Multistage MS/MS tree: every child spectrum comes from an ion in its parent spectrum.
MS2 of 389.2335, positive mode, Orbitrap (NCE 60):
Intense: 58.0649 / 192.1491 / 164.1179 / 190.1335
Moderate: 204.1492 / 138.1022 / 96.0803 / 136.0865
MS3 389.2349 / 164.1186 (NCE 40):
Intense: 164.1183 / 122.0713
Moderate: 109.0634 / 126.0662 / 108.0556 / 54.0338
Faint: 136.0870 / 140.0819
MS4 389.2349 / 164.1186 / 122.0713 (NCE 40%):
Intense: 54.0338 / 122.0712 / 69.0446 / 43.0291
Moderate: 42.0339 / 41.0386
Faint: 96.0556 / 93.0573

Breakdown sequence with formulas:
C21H30FN4O2+, minus C12H16FNO2 gives C9H14N3+, minus C3H6 gives C6H8N3+
ADDUCT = [M+H]+
FORMULA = C21H29FN4O2
SMILES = OC(COc1ccccc1F)CN1CCCC(c2nnc3n2CCCCC3)C1
